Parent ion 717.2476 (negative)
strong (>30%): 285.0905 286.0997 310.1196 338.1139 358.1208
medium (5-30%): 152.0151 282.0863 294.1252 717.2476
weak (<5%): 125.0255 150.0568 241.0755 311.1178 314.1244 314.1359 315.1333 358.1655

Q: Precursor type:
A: [2M-H]-
Q: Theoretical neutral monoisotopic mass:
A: 359.1281
Q: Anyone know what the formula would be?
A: C18H18FN3O4
Q: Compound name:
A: 2-[2-fluoro-4-(5,6,7,8-tetrahydroquinazoline-6-amido)phenoxy]propanoic acid
Q: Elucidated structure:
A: Fc1cc(NC(=O)C2CCc3ncncc3C2)ccc1OC(C)C(=O)O
Q: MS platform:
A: Bruker timsTOF Pro 2
Q: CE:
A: 20/40/60 eV combined
Q: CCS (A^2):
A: 262.9
